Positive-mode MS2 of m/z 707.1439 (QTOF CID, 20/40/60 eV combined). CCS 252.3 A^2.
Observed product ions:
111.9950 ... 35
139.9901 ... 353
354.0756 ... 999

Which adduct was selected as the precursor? [2M+H]+. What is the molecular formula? C17H12ClN5O2. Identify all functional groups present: benzene ring, pyridine, imidazole, aryl chloride. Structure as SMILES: Cc1c[nH]c(=O)n1-c1cccc(-c2noc(-c3ccncc3Cl)n2)c1.
